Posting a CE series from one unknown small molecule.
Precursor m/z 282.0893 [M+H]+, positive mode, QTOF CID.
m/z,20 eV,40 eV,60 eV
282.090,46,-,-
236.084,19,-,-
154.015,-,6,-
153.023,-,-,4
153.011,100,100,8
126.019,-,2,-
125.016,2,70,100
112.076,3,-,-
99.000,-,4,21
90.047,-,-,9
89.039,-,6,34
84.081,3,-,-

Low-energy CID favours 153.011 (C8H6ClO+), whereas high-energy CID favours 125.016 (C7H6Cl+).
1. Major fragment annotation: 236.084 C13H15ClNO+; 153.011 C8H6ClO+; 125.016 C7H6Cl+; 89.039 C7H5+
2. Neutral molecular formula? C14H16ClNO3
3. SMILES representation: CC1(C(=O)O)CCN(C(=O)c2ccc(C)c(Cl)c2)C1
